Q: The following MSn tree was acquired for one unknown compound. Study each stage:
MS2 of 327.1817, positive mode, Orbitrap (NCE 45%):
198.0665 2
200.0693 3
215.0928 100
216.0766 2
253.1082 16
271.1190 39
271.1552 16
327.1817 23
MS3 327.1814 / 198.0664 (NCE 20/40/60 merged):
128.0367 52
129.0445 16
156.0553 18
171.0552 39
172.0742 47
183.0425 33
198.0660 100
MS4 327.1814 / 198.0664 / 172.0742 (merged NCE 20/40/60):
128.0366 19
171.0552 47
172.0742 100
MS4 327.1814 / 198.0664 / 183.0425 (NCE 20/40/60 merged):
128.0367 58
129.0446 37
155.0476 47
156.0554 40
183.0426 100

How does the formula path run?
C18H23N4O2+, minus C7H15NO gives C11H8N3O+, minus CH3 gives C10H5N3O+
How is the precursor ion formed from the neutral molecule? [M+H]+
Molecular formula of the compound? C18H22N4O2
Connectivity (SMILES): CCC(=O)Nc1nn(CC(C)C)c2nc3ccc(OC)cc3cc12
